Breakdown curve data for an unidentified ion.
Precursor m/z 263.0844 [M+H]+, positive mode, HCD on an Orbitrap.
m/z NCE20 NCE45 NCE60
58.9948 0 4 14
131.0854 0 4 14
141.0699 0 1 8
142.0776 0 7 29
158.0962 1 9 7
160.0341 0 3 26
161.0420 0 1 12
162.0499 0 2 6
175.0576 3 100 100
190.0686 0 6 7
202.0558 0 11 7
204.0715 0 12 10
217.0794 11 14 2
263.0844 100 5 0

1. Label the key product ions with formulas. 217.0794 C12H13N2S+; 204.0715 C11H12N2S+; 202.0558 C11H10N2S+
2. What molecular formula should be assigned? C13H14N2O2S
3. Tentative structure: Cc1ccc(-c2nc(N)sc2CC(=O)O)cc1C
